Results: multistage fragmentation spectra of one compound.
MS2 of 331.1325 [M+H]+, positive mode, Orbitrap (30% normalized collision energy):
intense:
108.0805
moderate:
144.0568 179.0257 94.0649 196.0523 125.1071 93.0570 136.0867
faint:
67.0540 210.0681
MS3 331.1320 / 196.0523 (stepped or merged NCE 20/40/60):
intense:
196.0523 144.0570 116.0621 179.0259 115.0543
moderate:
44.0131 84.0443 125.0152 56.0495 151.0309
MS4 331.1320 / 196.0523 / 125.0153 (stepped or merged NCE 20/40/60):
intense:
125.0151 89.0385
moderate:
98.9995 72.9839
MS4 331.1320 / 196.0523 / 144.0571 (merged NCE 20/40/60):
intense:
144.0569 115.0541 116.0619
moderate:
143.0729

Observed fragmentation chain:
C17H20ClN4O+, minus C7H9N3 gives C10H11ClNO+, minus C3H5NO gives C7H6Cl+
Q: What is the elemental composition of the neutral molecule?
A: C17H19ClN4O
Q: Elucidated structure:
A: Cn1nnc2c1CCC(NC(=O)C1CC1c1ccc(Cl)cc1)C2
